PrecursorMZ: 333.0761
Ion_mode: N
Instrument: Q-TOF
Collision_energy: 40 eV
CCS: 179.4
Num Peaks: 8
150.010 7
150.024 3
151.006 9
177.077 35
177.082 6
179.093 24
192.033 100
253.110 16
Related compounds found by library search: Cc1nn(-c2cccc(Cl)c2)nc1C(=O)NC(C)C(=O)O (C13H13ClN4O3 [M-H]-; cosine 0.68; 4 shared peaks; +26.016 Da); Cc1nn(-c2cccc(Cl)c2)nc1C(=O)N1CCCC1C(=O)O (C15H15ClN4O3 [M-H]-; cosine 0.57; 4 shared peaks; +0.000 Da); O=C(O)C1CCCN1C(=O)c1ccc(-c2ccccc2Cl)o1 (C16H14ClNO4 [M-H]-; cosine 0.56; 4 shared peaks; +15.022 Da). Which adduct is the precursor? [M-H]-. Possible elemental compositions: C15H15ClN4O3 (+0.3 ppm), C9H18F3N4O2PS (-1.9 ppm), C15H17F3O3S (-5.0 ppm), C10H21ClFN2O5P (-8.0 ppm), C21H12F2O2 (+8.5 ppm); 99 CHNOPSFCl formulas within 10 ppm. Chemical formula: C15H15ClN4O3. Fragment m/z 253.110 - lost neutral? CHClO2. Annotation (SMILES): Cc1nc(C(=O)N2CCCC2C(=O)O)nn1-c1ccc(Cl)cc1. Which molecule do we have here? 1-[1-(4-chlorophenyl)-5-methyl-1H-1,2,4-triazole-3-carbonyl]pyrrolidine-2-carboxylic acid.
